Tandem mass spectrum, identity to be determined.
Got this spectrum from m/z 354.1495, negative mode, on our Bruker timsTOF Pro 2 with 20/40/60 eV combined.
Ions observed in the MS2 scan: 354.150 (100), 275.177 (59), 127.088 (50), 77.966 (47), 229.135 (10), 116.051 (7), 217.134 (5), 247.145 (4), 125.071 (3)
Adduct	[M-H]-
Formula	C16H25N3O4S
Smiles	CCOCc1ccccc1CNC(=O)C1CCN(S(N)(=O)=O)CC1
Name	N-{[2-(ethoxymethyl)phenyl]methyl}-1-sulfamoylpiperidine-4-carboxamide
